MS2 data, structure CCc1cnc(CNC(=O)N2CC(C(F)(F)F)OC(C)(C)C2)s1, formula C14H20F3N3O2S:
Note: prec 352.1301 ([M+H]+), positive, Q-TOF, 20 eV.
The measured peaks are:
strong (>30%): 169.0439
medium (5-30%): 126.0377 184.0952 352.1307
Ion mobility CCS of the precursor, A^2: 181.8
